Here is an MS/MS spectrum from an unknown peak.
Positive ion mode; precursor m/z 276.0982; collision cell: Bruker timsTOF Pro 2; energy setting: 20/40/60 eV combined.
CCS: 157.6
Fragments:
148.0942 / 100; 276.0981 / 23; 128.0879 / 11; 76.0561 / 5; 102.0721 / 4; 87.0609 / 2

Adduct [M+H]+ -> M = 276.0982 - 1.0073 = 275.0909 Da
Formula: C11H15F2N3OS, +1.9 ppm, RDBE 5 (one of 28 candidates at 10 ppm).
Can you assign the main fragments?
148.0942 C7H12F2N+, loss of C4H4N2OS
128.0879 C7H11FN+, loss of C4H5FN2OS
102.0721 C5H9FN+, loss of C6H7FN2OS
Observed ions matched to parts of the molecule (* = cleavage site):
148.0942 *CN1CCC(F)(F)C(C)C1
These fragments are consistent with 2-(4,4-difluoro-3-methylpiperidin-1-yl)-N-(1,3-thiazol-2-yl)acetamide, C11H15F2N3OS (CC1CN(CC(=O)Nc2nccs2)CCC1(F)F).
